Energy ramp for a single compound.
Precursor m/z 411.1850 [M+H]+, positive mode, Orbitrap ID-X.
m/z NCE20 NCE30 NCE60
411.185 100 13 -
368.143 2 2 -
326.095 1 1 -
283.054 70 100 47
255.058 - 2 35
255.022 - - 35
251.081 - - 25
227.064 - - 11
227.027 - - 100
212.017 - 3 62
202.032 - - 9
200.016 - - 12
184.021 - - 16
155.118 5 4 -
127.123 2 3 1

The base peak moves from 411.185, C22H27N4O2S+, at the lowest energy to 227.027, C12H7N2OS+, at the highest.
- Write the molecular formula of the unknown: C22H26N4O2S
- Proposed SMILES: CCCN1CCN(C(=O)c2ccc3c(c2)Sc2ncccc2C(=O)N3CC)CC1
- What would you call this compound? 6-ethyl-9-[(4-propylpiperazino)carbonyl]pyrido[2,3-b][1,5]benzothiazepin-5(6H)-one
